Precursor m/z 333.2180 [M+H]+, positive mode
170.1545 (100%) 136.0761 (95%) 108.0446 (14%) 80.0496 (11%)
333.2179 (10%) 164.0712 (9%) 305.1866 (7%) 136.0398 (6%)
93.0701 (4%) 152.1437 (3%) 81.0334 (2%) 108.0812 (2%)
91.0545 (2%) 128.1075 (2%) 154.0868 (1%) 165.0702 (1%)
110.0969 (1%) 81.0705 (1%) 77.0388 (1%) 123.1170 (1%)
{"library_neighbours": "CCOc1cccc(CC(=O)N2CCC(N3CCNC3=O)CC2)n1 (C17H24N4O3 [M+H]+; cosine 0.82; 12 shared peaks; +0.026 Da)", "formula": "C19H28N2O3", "fragments": "305.1866 C17H25N2O3+, 170.1545 C10H20NO+, 164.0712 C9H10NO2+, 136.0761 C8H10NO+, 136.0398 C7H6NO2+, 108.0446 C6H6NO+, 93.0701 C7H9+, 80.0496 C5H6N+", "smiles": "CCOc1cccc(CC(=O)N2CCC(C3CCCCO3)CC2)n1", "instrument": "Bruker timsTOF Pro 2", "collision_energy": "40 eV", "ccs": "188.3"}
